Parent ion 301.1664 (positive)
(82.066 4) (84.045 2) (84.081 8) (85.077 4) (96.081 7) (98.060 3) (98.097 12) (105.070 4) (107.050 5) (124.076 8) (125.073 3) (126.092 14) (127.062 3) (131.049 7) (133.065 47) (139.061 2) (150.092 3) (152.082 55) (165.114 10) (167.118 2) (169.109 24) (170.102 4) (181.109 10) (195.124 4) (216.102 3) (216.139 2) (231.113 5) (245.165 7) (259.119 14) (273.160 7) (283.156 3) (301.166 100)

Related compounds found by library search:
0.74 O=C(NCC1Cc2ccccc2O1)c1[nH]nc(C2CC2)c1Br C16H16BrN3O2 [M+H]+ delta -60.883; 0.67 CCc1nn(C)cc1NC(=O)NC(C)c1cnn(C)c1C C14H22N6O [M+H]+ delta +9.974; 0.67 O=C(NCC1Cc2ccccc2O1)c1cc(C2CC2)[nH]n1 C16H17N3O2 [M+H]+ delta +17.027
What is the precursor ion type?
[M+H]+
Formulas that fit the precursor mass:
C16H20N4O2 (+1.7 ppm), C13H24ClF3N2 (+3.7 ppm), C10H22F2N4O4 (-6.0 ppm), C14H19F3N4 (+9.8 ppm); 26 CHNOPSFCl formulas within 10 ppm
Predicted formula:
C16H20N4O2
Exercise: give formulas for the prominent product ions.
259.119 C13H15N4O2+, 181.109 C8H13N4O+, 169.109 C7H13N4O+, 152.082 C7H10N3O+, 133.065 C9H9O+
What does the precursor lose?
C3H6 (propene) to 259.119
functional_groups:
amide; benzene ring
Molecular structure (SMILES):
Cc1c(C(=O)NCC2Cc3ccccc3O2)nnn1C(C)C
Which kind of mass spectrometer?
Bruker timsTOF Pro 2
Collision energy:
20 eV
Collision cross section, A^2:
171.6
